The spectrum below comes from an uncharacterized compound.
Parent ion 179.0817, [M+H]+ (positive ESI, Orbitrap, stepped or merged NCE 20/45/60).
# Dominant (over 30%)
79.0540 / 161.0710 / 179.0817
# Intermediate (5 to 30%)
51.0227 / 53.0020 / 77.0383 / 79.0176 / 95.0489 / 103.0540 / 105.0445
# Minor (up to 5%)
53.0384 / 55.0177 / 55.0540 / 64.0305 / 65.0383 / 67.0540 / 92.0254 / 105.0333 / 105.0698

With [M+H]+ as the ion type, we get M = 179.0817 - 1.0073 = 178.0744.
Exactly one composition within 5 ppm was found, C9H10N2O2, at +1.1 ppm and RDBE 6.
So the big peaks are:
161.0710 C9H9N2O+, loss of water (H2O)
105.0445 C6H5N2+, loss of C3H6O2
67.0540 C5H7+, loss of C4H4N2O2
51.0227 C4H3+, loss of C5H8N2O2
Putative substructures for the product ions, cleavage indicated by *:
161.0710 *C(=O)c1cc2n(n1)CC1(CC1)C2
67.0540 *CC1(C*)CC1
In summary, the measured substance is O=C(O)c1cc2n(n1)CC1(CC1)C2, of composition C9H10N2O2.
